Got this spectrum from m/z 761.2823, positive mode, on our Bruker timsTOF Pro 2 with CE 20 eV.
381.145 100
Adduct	[2M+H]+
Formula	C21H20N2O5
Fragments	381.145 C21H21N2O5+
